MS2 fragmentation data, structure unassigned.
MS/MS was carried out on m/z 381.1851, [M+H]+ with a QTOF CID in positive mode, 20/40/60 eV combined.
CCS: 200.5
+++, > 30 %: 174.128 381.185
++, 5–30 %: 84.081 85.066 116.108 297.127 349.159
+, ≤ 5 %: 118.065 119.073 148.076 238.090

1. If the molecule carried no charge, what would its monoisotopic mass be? 380.1770
2. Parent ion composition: C19H29N2O4S+
3. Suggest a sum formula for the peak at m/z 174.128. C12H16N+
4. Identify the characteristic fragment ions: 84.081 = tetrahydropyridinium (piperidine type)
5. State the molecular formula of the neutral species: C19H28N2O4S
6. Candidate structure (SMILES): C1(N(C)C(=O)Cc2ccc(S(=O)(=O)N3CCCCC3)cc2)CC(OC)C1
7. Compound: N-methyl-2-[4-(piperidine-1-sulfonyl)phenyl]-N-[(1s,3s)-3-methoxycyclobutyl]acetamide
